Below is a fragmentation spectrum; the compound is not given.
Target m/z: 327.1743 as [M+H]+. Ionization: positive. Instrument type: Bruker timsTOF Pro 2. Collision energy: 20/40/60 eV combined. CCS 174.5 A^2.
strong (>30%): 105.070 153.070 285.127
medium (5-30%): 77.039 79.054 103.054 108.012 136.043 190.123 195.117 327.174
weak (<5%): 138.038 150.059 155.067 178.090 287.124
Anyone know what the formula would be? C16H26N2O3S
Which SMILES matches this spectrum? N(CCCN(C(C)C)S(C)(=O)=O)C(=O)Cc1ccccc1C
